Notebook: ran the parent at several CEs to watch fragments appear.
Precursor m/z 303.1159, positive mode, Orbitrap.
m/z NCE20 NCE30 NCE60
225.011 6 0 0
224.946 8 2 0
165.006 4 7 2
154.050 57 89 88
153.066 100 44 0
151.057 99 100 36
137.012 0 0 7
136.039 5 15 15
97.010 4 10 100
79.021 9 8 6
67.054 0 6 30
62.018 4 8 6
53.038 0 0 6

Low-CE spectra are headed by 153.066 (C7H9N2O2+); high-CE spectra are headed by 97.010 (C5H5S+).
Adduct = [M+H]+
Fragments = 153.066 C7H9N2O2+, 151.057 C9H11S+, 136.039 C7H6NO2+, 97.010 C5H5S+, 67.054 C5H7+
Formula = C16H18N2O2S
Smiles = Cn1cccc(C(=O)NC2(c3cccs3)CCCC2)c1=O
